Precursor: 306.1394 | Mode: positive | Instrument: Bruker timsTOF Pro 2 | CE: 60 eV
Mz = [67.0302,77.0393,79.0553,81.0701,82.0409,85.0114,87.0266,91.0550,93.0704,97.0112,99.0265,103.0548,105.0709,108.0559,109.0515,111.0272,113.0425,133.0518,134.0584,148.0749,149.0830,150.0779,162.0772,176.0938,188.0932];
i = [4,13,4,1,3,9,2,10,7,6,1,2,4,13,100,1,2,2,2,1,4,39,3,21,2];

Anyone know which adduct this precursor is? [M+H]+. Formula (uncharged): C14H19N5OS. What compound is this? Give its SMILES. Cc1cc(NC2CCOC3(CCSC3)C2)n2ncnc2n1.
